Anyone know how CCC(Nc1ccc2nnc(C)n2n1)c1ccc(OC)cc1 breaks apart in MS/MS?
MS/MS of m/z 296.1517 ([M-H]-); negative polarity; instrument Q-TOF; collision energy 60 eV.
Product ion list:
Dominant, >30%	118.0300,133.0521
Intermediate, 5-30%	92.0261,105.0441,106.0409,145.0412,252.0896
Minor, <5%	90.0345,144.0454,171.0571,182.0486,208.0535
